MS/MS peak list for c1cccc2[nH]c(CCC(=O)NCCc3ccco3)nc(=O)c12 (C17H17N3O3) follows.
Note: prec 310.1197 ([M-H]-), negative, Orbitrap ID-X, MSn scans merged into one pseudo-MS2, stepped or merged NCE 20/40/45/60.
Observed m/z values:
* 41.9984 -> 18
* 52.0191 -> 7
* 145.0407 -> 4
* 171.0560 -> 100
* 173.0717 -> 7
* 199.0509 -> 35
* 216.0776 -> 5
* 310.1187 -> 27
